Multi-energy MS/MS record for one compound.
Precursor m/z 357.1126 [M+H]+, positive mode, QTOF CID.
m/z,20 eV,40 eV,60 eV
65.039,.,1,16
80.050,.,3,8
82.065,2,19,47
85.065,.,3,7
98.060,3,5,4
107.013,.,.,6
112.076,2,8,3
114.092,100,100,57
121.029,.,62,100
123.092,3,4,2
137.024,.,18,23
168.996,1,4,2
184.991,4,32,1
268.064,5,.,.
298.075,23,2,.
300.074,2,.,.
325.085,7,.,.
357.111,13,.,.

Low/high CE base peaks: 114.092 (C6H12NO+) / 121.029 (C7H5O2+).
FORMULA	C15H20N2O6S
NAME	1-(1,3-dioxaindane-5-sulfonyl)-2-(methoxymethyl)-N-methylpyrrolidine-2-carboxamide
SMILES	CNC(=O)C1(COC)CCCN1S(=O)(=O)c1ccc2c(c1)OCO2
